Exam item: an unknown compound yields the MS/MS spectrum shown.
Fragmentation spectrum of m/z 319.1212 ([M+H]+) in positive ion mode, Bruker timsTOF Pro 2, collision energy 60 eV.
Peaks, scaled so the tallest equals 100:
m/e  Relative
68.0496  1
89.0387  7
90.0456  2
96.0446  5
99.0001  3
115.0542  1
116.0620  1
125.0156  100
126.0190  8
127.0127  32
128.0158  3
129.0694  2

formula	C17H19ClN2O2
smiles	Cc1cc(CNC(=O)C2(c3ccc(Cl)cc3)CCCC2)on1
